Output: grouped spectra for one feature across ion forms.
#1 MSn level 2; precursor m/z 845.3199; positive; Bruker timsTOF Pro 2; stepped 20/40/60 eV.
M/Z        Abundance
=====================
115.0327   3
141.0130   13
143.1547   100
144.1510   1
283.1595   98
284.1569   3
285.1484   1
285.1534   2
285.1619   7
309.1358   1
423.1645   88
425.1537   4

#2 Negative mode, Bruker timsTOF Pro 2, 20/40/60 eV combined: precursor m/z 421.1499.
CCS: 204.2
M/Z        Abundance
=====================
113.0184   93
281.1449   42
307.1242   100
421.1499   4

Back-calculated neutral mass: 422.1563 from 845.3199 as [2M+H]+; 422.1572 from 421.1499 as [M-H]-.
Formula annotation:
C18H26N6O2S2
Fragmentation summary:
from the [2M+H]+ precursor, 283.1595 C13H23N4OS+; 143.1547 C8H19N2+; 141.0130 C5H5N2OS+
Structure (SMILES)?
Cc1cnc(NC(=O)NCC2CCCC(CNC(=O)Nc3ncc(C)s3)C2)s1
